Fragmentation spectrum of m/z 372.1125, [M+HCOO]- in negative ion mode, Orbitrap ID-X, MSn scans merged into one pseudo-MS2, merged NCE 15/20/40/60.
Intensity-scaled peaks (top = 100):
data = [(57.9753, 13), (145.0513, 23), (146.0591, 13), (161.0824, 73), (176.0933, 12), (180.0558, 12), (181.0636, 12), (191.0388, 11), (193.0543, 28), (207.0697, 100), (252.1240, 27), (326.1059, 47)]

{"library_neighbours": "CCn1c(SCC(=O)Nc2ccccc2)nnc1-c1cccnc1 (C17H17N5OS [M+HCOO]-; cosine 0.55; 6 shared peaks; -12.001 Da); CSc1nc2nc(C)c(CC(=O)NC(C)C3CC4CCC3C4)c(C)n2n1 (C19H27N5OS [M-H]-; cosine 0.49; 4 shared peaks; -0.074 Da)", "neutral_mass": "327.1154", "candidate_formulas": "C18H18ClN3O (+1.4 ppm), C9H19F5N3O2P (+2.4 ppm), C16H17N5OS (-3.3 ppm), C16H23ClNO2P (-3.7 ppm); 24 CHNOPSFCl formulas within 5 ppm", "formula": "C16H17N5OS", "fragments": "326.1059 C16H16N5OS-, 207.0697 C9H11N4S-, 161.0824 C8H9N4-", "rdbe": "11", "smiles": "CC(C)c1nnc2ccc(SCC(=O)Nc3ccccc3)nn12"}
